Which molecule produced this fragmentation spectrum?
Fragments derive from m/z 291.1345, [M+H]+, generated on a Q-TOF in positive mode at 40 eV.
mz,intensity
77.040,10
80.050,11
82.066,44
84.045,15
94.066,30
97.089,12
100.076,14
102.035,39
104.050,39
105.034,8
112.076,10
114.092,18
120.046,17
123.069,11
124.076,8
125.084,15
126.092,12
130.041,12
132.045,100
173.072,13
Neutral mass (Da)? 290.1267. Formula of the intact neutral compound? C15H18N2O4. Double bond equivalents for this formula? 8. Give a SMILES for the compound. COC1CC(CO)N(C(=O)COc2ccccc2C#N)C1. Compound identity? 2-{2-[(2S,4S)-2-(hydroxymethyl)-4-methoxypyrrolidin-1-yl]-2-oxoethoxy}benzonitrile.
